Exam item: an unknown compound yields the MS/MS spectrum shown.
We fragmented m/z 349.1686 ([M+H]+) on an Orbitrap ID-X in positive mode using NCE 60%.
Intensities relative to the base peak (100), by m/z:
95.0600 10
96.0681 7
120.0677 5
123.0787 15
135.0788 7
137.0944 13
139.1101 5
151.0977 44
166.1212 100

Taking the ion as [M+H]+, the neutral mass is 349.1686 - 1.0073 = 348.1613 Da.
Formula: C17H24N4O2S, -1.9 ppm, RDBE 8 (one of 28 candidates at 5 ppm).
Identify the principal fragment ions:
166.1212 C8H14N4+, loss of C9H11O2S
151.0977 C7H11N4+, loss of C10H14O2S
137.0944 C7H11N3+, loss of C10H14NO2S
135.0788 C7H9N3+, loss of C10H16NO2S
123.0787 C6H9N3+, loss of C11H16NO2S
120.0677 C7H8N2+, loss of C10H17N2O2S
Parts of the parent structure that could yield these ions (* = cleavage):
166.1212 *Nc1c(C)nc(N(C)C)nc1C
123.0787 *Nc1c(C)nc(*)nc1C
The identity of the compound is Cc1cc(C)c(S(=O)(=O)Nc2c(C)nc(N(C)C)nc2C)cc1C, formula C17H24N4O2S.
